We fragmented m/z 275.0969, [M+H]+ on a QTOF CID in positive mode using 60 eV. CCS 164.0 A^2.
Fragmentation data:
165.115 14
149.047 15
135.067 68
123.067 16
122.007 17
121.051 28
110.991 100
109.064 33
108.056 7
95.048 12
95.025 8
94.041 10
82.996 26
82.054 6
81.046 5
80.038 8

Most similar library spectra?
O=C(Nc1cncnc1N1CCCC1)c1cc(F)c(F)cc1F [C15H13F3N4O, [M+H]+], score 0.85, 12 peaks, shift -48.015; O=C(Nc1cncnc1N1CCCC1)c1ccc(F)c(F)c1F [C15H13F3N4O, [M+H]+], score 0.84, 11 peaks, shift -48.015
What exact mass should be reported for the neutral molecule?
274.0888
State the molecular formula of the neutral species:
C13H14N4OS
Fragment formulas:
135.067 C6H7N4+; 121.051 C5H5N4+; 110.991 C5H3OS+
Annotation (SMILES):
O=C(Nc1cncnc1N1CCCC1)c1ccsc1
